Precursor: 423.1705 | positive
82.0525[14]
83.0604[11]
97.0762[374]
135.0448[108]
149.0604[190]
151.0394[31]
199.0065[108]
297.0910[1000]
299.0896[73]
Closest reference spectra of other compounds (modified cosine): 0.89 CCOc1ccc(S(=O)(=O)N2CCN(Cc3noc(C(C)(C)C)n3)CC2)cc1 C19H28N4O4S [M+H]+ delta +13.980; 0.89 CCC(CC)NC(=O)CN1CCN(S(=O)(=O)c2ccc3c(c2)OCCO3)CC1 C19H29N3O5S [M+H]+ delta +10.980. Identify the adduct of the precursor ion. [M+H]+. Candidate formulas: C14H21F3N8O4 (-1.3 ppm), C19H26N4O5S (+2.0 ppm), C17H28F5O4P (-3.1 ppm), C14H30ClF2N4O4P (-6.9 ppm), C21H28FN2O2PS (+9.3 ppm); 181 CHNOPSFCl formulas within 10 ppm. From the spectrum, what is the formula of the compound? C19H26N4O5S. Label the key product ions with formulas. 297.0910 C13H17N2O4S+; 135.0448 C8H7O2+; 97.0762 C5H9N2+. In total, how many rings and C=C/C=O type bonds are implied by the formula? 9. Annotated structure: CC(C)(C)c1nc(CN2CCN(S(=O)(=O)c3ccc4c(c3)OCCO4)CC2)no1. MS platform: Bruker timsTOF Pro 2. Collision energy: 40 eV. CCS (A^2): 206.1.
